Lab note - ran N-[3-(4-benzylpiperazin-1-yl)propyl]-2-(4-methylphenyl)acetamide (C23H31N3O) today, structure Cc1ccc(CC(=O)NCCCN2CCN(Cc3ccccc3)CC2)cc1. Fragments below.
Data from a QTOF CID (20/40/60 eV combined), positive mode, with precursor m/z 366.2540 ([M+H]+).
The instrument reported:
m/z = 91.055 99.092 105.070 134.097 190.123 366.255
norm. int. = 17 3 62 13 70 100
ann = [C7H7+] [C5H11N2+] [C8H9+] [C9H12N+] [C12H16NO+] [C23H32N3O+]
CCS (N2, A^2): 197.6
